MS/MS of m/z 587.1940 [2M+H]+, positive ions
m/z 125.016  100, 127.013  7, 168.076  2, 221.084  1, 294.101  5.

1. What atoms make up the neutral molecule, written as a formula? C14H16ClN3O2
2. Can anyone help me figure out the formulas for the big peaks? 294.101 C14H17ClN3O2+, 125.016 C7H6Cl+
3. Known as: 8-[(4-chlorophenyl)methyl]-octahydro-1H-[1,4]diazino[1,2-a]pyrazine-3,4-dione
4. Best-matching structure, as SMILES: O=C1NCC2CN(Cc3ccc(Cl)cc3)CCN2C1=O
5. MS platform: Bruker timsTOF Pro 2
6. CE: 60 eV
7. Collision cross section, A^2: 241.8
